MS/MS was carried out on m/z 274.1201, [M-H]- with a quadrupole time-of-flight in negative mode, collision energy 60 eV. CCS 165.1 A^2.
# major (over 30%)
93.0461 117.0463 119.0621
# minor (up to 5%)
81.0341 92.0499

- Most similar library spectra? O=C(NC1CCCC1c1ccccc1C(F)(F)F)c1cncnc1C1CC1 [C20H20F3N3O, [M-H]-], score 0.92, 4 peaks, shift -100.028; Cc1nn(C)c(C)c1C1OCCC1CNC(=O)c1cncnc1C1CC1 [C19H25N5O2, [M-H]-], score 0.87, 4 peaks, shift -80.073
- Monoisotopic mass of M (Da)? 275.1270
- Formula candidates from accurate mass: C14H17N3O3 (+1.4 ppm), C11H18FN3O4 (-2.8 ppm), C12H14FN7 (-7.6 ppm); 16 CHNOPSFCl formulas within 10 ppm
- Neutral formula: C14H17N3O3
- Identify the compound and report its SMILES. O=C(O)C1CCCN(C(=O)c2cncnc2C2CC2)C1
